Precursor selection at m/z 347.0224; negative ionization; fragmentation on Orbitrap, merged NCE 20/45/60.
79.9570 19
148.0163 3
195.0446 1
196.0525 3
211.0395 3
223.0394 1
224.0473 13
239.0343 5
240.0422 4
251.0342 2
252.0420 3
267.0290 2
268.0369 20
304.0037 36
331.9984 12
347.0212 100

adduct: [M-H]-
formula: C16H12O7S
fragments: 331.9984 C15H8O7S-; 304.0037 C14H8O6S-; 252.0420 C15H8O4-; 224.0473 C14H8O3-; 79.9570 O3S-
diagnostic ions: 79.9570 = SO3 radical anion
groups: phenol; methoxy; sulfonic acid; benzene ring
smiles: COc1ccc(-c2coc3cc(O)ccc3c2=O)cc1S(=O)(=O)O
